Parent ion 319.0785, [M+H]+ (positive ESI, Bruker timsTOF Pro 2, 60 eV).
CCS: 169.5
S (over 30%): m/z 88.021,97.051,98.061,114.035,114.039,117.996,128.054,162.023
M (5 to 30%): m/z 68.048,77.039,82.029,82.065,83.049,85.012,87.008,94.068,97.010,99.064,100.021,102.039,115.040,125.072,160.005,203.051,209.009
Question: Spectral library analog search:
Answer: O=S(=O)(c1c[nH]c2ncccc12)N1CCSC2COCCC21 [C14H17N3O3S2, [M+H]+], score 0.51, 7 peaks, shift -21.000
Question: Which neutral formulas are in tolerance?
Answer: C12H18N2O4S2 (+1.3 ppm), C17H12F2O4 (+2.7 ppm), C11H21F2O2PS2 (+7.4 ppm), C12H15FN2O5S (+8.3 ppm); 80 CHNOPSFCl formulas within 10 ppm
Question: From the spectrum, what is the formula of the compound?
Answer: C12H18N2O4S2
Question: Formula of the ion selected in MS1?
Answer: C12H19N2O4S2+
Question: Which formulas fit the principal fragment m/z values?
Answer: 162.023 C5H8NO3S+; 128.054 C6H10NS+; 114.039 C5H8NS+; 98.061 C5H8NO+; 97.051 C5H7NO+
Question: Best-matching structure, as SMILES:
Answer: Cc1noc(C)c1S(=O)(=O)N1CCSC2COCCC21
